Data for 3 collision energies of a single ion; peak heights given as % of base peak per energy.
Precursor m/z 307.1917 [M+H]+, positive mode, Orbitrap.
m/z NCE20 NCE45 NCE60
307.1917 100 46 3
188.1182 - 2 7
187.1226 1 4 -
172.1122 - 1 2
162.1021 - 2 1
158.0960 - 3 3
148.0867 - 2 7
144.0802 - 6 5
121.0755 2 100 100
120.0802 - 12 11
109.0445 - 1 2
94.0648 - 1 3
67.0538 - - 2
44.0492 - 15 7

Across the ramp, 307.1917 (C19H23N4+) is the base peak at the low end and 121.0755 (C7H9N2+) at the high end.
fragments	121.0755 C7H9N2+; 120.0802 C8H10N+; 44.0492 C2H6N+
formula	C19H22N4
name	4-cyclopropyl-6-{5-phenyl-octahydropyrrolo[3,4-c]pyrrol-2-yl}pyrimidine
smiles	c1ccc(N2CC3CN(c4cc(C5CC5)ncn4)CC3C2)cc1
